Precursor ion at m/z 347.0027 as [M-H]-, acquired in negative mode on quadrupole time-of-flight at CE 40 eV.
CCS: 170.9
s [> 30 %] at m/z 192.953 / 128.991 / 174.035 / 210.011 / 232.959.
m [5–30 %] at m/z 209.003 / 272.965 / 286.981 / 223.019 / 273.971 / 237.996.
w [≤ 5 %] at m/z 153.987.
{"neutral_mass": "348.0095", "candidate_formulas": "C11H10ClFN4O4S (+1.3 ppm), C10H13ClF3N2O2PS (+6.8 ppm), C8H9F4N4O3PS (+8.8 ppm); 142 CHNOPSFCl formulas within 10 ppm", "formula": "C11H10ClFN4O4S", "fragments": "286.981 C9H5ClFN4O2S-, 192.953 C6H3ClFO2S-, 128.991 C6H3ClF-", "rdbe": "8", "smiles": "c1(F)ccc(S(=O)(=O)Nc2ncn(CC(=O)OC)n2)cc1Cl"}
